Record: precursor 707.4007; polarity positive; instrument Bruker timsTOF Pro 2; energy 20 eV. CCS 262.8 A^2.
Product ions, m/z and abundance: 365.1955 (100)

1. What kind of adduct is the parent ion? [2M+Na]+
2. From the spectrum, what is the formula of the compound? C19H26N4O2
3. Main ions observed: 365.1955 C19H26N4NaO2+
